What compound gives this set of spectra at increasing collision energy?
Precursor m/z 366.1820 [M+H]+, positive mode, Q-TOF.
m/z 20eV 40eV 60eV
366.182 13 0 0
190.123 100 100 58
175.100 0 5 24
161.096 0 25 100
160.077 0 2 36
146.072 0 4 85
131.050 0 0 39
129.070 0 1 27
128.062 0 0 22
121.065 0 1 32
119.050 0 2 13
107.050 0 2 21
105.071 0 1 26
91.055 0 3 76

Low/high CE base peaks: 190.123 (C12H16NO+) / 161.096 (C11H13O+).
Q: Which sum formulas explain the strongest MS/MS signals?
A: 190.123 C12H16NO+; 175.100 C11H13NO+; 161.096 C11H13O+; 160.077 C10H10NO+; 146.072 C8H8N3+; 131.050 C9H7O+; 129.070 C10H9+; 128.062 C10H8+
Q: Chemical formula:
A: C21H23N3O3
Q: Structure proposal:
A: COc1ccc(-c2nc(CN3CCc4cccc(OC)c4CC3)no2)cc1
